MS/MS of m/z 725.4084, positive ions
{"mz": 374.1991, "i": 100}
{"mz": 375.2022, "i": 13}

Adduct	[2M+Na]+
Formula	C17H29N5OS
Precursor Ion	C34H58N10NaO2S2+
Fragments	374.1991 C17H29N5NaOS+
Instrument	Bruker timsTOF Pro 2
Collision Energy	20 eV
Ccs	280.0
